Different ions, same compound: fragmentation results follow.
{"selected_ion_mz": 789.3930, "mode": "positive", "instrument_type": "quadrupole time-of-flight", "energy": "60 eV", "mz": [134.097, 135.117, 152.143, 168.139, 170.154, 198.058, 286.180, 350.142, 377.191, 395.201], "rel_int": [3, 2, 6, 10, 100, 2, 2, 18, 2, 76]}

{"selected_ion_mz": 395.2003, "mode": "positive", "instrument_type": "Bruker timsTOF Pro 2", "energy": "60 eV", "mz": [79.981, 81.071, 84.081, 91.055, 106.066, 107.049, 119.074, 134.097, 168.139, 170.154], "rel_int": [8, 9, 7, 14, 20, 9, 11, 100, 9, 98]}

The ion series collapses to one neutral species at 394.1929 from 789.3930 as [2M+H]+; 394.1930 from 395.2003 as [M+H]+.
Q: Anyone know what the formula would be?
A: C20H30N2O4S
Q: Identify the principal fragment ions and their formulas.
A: from the [M+H]+ precursor, 170.154 C10H20NO+, 134.097 C9H12N+, 119.074 C8H9N+, 106.066 C7H8N+, 91.055 C7H7+
Q: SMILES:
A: CCNS(=O)(=O)c1ccc(CC(=O)N2CCC(C3CCCOC3)CC2)cc1
